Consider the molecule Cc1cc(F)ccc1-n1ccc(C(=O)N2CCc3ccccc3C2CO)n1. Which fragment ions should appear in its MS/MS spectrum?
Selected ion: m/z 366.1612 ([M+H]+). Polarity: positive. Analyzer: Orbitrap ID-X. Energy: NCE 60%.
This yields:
m/z: 117.0696; 129.0695; 146.0962; 148.0554; 160.0428; 175.0666; 203.0616; 221.0722
int: 0.09; 0.15; 0.06; 0.28; 0.43; 0.07; 0.21; 1.00
